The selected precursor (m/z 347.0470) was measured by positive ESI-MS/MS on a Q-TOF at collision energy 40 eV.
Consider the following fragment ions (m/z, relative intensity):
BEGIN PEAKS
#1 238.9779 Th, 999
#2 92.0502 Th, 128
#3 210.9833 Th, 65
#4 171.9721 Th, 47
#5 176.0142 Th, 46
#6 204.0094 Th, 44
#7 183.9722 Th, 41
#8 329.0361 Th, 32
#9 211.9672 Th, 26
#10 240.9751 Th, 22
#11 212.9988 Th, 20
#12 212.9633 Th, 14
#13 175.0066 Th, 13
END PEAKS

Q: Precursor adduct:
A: [M+H]+
Q: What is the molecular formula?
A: C16H12Cl2N4O
Q: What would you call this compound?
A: 1-(2,4-dichlorophenyl)-N-(3-methylpyridin-2-yl)-1H-pyrazole-4-carboxamide
Q: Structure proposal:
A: Cc1cccnc1NC(=O)c1cnn(-c2ccc(Cl)cc2Cl)c1
